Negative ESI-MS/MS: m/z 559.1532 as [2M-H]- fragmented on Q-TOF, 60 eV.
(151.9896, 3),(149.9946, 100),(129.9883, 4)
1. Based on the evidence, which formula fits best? C9H14F2N4O2S
2. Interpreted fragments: 129.9883 C3HFN3S-
3. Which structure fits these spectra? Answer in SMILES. CC(C)C(O)CNC(=O)Nc1nnc(C(F)F)s1
4. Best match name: 1-[5-(difluoromethyl)-1,3,4-thiadiazol-2-yl]-3-(2-hydroxy-3-methylbutyl)urea
